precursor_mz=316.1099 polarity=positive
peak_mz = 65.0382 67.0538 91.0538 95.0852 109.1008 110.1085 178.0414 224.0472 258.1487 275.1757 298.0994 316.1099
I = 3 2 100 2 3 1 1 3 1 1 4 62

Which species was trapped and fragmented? [M+H]+
Neutral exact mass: 315.1026
Molecular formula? C18H18ClNO2
Which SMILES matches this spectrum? O=C(O)C1CN(Cc2ccccc2)CC1c1ccc(Cl)cc1
Instrument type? Orbitrap ID-X
Energy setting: NCE 20/30/60 merged
